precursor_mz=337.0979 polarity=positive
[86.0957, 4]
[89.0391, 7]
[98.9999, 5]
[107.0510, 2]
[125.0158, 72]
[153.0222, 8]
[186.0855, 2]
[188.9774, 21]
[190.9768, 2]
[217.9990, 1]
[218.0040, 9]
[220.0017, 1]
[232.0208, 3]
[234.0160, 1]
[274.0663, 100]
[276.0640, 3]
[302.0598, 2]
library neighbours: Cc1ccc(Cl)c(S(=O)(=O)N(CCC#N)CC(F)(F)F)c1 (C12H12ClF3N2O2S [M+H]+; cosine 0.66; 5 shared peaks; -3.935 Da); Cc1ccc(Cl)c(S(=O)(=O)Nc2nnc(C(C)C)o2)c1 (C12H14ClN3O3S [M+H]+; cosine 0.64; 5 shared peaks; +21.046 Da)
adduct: [M+NH4]+
candidate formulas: C13H18ClNO4S (-1.4 ppm), C22H9NO2 (+2.3 ppm), C10H13N3O9 (-3.5 ppm), C10H17F3NO3PS (+6.9 ppm), C15H14NO5P (+9.8 ppm); 74 CHNOPSFCl formulas within 10 ppm
formula: C13H18ClNO4S
diagnostic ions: 125.0158 = chlorobenzyl, 86.0957 = leucine/isoleucine immonium
name: (2S)-2-(2-chloro-3-methylbenzenesulfonamido)-4-methylpentanoic acid
smiles: Cc1cccc(S(=O)(=O)NC(CC(C)C)C(=O)O)c1Cl
instrument: Bruker timsTOF Pro 2
collision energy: stepped 20/40/60 eV
ccs: 246.2
